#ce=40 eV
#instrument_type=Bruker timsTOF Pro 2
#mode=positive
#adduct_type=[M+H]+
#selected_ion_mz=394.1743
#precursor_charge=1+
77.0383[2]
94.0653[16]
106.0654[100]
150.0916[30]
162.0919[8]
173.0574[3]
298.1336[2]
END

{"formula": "C20H22F3N3O2", "smiles": "c1(C(C)NC(=O)NCc2ccc(C(=O)NCC)cc2)ccc(C(F)(F)F)cc1"}
